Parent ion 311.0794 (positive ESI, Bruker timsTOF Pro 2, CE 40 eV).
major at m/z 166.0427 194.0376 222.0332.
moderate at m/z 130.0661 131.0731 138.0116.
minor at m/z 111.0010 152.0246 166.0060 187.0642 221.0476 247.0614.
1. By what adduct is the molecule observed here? [M+H]+
2. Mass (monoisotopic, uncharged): 310.0720
3. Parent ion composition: C14H16ClN2O4+
4. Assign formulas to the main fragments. 222.0332 C11H9ClNO2+, 194.0376 C10H9ClNO+, 166.0427 C9H9ClN+, 138.0116 C7H5ClN+, 130.0661 C9H8N+
5. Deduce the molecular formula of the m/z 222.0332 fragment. C11H9ClNO2+
6. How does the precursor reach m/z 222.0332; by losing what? C3H7NO2
7. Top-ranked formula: C14H15ClN2O4
8. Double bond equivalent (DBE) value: 8
9. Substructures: carboxylic acid; amide; lactam; benzene ring; aryl chloride
10. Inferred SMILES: CC(NC(=O)C1CCN(c2cccc(Cl)c2)C1=O)C(=O)O
